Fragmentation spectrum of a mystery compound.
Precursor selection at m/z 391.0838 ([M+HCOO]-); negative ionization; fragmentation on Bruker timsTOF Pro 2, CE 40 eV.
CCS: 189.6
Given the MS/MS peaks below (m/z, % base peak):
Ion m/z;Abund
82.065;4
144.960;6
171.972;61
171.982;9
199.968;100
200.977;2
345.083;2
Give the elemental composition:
C15H20Cl2N2O3
What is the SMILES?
O=C(NCc1ccc(Cl)c(Cl)c1)N1CCCC(OCCO)C1
